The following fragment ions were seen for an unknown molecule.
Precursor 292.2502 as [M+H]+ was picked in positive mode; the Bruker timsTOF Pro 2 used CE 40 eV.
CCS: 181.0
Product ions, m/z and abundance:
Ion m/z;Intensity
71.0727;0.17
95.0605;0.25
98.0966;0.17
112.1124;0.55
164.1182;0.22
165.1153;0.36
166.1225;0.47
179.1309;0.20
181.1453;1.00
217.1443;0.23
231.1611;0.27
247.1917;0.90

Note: [M+H]+ assumed; M = 292.2502 - 1.0073 = 291.2429 Da.
The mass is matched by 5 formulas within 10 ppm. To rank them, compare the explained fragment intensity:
C16H29N5 +2.2 ppm, 90%
C13H30FN5O -1.8 ppm, 49%
C15H34ClN3 -4.1 ppm, 34%
C16H29N5 accounts for the largest share of fragment intensity and is selected (+2.2 ppm, RDBE 5).
Main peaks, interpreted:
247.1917 C14H23N4+, loss of dimethylamine or ethylamine (C2H7N)
231.1611 C13H19N4+, loss of C3H11N
217.1443 C12H17N4+, loss of C4H13N
181.1453 C9H17N4+, loss of C7H13N
179.1309 C9H15N4+, loss of C7H15N
166.1225 C8H14N4+, loss of C8H16N
165.1153 C8H13N4+, loss of C8H17N
164.1182 C9H14N3+, loss of C7H16N2
112.1124 C7H14N+, loss of C9H16N4
Proposed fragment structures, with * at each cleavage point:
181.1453 *Nc1cc(C(C)C)nc(N(C)C)n1
179.1309 *Nc1cc(C(C)C)nc(N(C)C)n1
164.1182 *c1cc(C(C)C)nc(N(C)C)n1
112.1124 *CC(C1CC1)N(C)C
Our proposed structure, CC(C)c1cc(NCC(C2CC2)N(C)C)nc(N(C)C)n1, matches the formula C16H29N5.
